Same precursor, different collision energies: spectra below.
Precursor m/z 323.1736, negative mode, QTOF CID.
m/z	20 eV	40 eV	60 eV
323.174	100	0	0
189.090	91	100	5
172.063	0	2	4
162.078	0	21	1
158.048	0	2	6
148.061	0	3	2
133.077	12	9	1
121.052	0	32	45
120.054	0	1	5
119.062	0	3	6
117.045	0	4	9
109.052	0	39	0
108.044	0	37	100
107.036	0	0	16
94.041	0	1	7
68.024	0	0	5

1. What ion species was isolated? [M-H]-
2. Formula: C16H20N8
3. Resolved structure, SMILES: Cc1cc(N)n(-c2cc(N3CCCCC3c3ncc[nH]3)ncn2)n1
